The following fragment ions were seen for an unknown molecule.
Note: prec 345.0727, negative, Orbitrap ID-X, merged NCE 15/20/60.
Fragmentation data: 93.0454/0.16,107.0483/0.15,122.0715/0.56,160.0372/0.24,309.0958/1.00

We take [M+Cl]-, so the intact neutral weighs 345.0727 - 34.9694 = 310.1033 Da.
Taking C14H13F3N4O from the 24 candidates at 5 ppm (-2.7 ppm error, RDBE 9).
Interpreting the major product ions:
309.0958 C14H12F3N4O-, loss of hydrogen chloride (ClH)
160.0372 C7H5F3N-, loss of C7H8ClN3O
122.0715 C6H8N3-, loss of C8H5ClF3NO
107.0483 C5H5N3-, loss of C9H8ClF3NO
93.0454 C5H5N2-, loss of C9H8ClF3N2O
Here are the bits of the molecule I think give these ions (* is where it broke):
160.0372 *Nc1ccccc1C(F)(F)F
122.0715 *N1CCc2nc[nH]c2C1
It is N-[2-(TRIFLUOROMETHYL)PHENYL]-1H,4H,5H,6H,7H-IMIDAZO[4,5-C]PYRIDINE-5-CARBOXAMIDE, C14H13F3N4O; SMILES string O=C(Nc1ccccc1C(F)(F)F)N1CCc2nc[nH]c2C1.
